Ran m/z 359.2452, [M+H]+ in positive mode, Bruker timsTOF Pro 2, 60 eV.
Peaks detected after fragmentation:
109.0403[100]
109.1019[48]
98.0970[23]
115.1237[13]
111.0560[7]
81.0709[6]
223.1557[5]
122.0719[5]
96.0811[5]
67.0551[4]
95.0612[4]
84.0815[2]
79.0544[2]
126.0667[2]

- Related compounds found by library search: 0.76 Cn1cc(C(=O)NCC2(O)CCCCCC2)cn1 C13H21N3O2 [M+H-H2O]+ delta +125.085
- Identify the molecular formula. C20H30N4O2
- formula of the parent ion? C20H31N4O2+
- Annotated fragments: 109.1019 C8H13+; 109.0403 C5H5N2O+; 98.0970 C6H12N+
- Best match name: N-[(1-{bicyclo[2.2.2]octane-2-carbonyl}-4-methylpyrrolidin-3-yl)methyl]-4-methyl-1H-pyrazole-3-carboxamide
- Connectivity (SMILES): c1(C(=O)NCC2CN(C(=O)C3CC4CCC3CC4)CC2C)n[nH]cc1C
